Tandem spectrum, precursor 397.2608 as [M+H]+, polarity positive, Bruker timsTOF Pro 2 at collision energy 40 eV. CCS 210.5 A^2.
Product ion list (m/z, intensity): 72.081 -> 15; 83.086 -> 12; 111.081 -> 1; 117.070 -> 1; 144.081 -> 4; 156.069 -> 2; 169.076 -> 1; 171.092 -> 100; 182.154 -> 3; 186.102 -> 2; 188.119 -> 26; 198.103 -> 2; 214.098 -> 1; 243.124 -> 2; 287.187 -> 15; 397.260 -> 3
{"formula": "C23H32N4O2", "smiles": "CC(NC(=O)C(NC(=O)C1CCCCC1)C(C)C)c1ccc(-n2ccnc2)cc1", "name": "2-(cyclohexylformamido)-N-{1-[4-(1H-imidazol-1-yl)phenyl]ethyl}-3-methylbutanamide"}
